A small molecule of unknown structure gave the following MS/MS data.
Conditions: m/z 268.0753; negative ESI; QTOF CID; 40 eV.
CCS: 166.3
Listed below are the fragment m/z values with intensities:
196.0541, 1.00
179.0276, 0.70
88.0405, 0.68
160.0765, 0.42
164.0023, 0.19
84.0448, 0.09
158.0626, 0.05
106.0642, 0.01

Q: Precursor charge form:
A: [M-H]-
Q: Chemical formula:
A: C13H16ClNO3
Q: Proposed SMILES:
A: CC(Cc1cccc(Cl)c1)C(=O)NCCC(=O)O
